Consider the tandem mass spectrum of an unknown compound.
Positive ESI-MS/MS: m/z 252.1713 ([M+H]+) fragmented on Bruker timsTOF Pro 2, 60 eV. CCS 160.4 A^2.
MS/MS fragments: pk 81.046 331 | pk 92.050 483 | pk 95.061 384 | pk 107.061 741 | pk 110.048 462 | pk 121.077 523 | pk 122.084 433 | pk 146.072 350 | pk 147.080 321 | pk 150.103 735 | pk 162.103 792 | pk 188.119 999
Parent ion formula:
C13H22N3O2+
m/z 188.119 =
C11H14N3+
Which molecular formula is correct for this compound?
C13H21N3O2
Groups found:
methoxy; pyrrolidine; pyrimidine
SMILES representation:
COC1CN(c2ccnc(C(C)C)n2)CC1OC
